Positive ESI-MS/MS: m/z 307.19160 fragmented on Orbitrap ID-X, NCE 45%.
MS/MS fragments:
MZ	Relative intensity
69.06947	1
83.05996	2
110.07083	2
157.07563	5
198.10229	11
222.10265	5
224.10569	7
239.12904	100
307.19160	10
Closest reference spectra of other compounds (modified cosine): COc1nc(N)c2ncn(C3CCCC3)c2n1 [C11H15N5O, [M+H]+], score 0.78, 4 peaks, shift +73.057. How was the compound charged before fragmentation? [M+H]+. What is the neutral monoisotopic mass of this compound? 306.1844. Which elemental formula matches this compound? C19H22N4. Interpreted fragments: 239.12904 C14H15N4+; 224.10569 C13H12N4+; 198.10229 C12H12N3+. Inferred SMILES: Cc1cc(NC2CCCC2)n2nc(C)c(-c3ccccc3)c2n1.
